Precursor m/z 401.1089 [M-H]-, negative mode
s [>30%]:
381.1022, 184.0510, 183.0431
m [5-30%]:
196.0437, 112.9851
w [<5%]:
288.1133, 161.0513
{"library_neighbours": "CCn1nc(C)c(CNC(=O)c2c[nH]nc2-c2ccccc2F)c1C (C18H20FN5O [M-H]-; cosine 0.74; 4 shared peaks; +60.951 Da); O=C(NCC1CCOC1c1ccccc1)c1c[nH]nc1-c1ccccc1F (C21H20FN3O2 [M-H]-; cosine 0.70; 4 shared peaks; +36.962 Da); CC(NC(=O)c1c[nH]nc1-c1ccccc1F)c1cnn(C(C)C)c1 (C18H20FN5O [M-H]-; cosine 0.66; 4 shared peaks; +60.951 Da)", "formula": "C19H19FN4O3S", "smiles": "c1ccc(C(C)NC(=O)c2cn[nH]c2-c2ccccc2F)cc1S(=O)(=O)NC", "instrument": "Orbitrap ID-X", "collision_energy": "NCE 30%"}
